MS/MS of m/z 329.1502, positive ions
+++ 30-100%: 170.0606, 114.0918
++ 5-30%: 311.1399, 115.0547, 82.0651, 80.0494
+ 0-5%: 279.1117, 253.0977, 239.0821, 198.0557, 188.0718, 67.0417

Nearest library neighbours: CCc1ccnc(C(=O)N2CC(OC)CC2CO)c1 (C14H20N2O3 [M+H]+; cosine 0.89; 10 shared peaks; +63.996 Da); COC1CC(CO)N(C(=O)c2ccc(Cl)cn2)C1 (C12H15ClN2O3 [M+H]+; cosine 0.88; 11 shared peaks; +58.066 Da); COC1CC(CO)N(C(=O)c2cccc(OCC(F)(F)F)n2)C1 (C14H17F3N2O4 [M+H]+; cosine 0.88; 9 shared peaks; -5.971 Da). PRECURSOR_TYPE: [M+H]+. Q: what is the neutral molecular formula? C18H20N2O4. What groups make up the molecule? amide; alcohol; methoxy; benzene ring; pyridine; pyrrolidine. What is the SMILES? c1c(Oc2ccccc2)ccnc1C(=O)N1CC(OC)CC1CO. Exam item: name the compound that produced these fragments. [(2S,4S)-4-methoxy-1-(4-phenoxypyridine-2-carbonyl)pyrrolidin-2-yl]methanol. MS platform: Bruker timsTOF Pro 2. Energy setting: 40 eV. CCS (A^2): 179.9.
